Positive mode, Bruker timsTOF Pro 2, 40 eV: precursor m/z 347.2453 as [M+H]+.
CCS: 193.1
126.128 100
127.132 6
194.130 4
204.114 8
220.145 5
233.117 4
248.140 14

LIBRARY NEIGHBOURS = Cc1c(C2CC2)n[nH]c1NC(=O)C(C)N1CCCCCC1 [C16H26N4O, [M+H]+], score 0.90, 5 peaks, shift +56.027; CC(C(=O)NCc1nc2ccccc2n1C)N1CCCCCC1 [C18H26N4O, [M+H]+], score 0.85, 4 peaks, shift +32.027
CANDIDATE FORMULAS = C16H31FN4O3 (0.0 ppm), C12H30N10S (+1.3 ppm), C18H35ClN2O2 (-2.0 ppm), C19H30N4O2 (+3.3 ppm), C14H28F2N8 (-7.2 ppm); 15 CHNOPSFCl formulas within 10 ppm
FORMULA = C19H30N4O2
SMILES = O1CCN(c2ccc(NC(=O)C(C)N3C(C)CCC3C)c(C)n2)CC1
